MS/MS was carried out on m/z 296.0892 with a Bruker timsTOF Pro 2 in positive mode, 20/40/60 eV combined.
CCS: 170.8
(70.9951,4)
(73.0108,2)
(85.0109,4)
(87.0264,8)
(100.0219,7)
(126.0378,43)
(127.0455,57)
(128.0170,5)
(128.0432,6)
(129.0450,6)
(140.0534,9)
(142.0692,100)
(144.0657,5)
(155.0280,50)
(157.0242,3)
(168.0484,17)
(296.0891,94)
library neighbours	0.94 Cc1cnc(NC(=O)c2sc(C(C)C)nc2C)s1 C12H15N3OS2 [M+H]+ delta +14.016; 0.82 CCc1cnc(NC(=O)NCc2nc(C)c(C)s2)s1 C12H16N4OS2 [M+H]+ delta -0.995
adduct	[M+H]+
formula	C13H17N3OS2
groups	amide; thiazole
smiles	s1c(NC(=O)c2sc(C(C)C)nc2C)nc(C)c1C
